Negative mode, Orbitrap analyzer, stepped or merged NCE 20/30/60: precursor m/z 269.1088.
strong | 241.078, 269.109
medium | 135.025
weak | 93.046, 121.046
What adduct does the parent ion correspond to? [M-H]-. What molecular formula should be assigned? C16H15FN2O. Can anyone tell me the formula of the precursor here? C16H14FN2O-. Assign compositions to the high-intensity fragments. 241.078 C14H10FN2O-; 135.025 C8H4FO-; 121.046 C8H6F-. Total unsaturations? 10. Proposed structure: O=C(Nc1ccncc1)C1(c2ccc(F)cc2)CCC1.
